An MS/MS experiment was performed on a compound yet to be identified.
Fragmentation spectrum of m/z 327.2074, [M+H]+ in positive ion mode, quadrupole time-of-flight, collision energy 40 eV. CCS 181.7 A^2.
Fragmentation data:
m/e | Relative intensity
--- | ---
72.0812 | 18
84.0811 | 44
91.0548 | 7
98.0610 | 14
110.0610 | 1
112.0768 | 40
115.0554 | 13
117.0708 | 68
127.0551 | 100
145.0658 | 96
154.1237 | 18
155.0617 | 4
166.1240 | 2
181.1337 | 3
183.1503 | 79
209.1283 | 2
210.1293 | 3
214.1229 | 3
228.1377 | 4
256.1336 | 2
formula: C20H26N2O2
groups: amide; benzene ring; piperidine; pyrrolidine
smiles: O=C(C1CCCN(C(=O)C2CC2c2ccccc2)C1)N1CCCC1
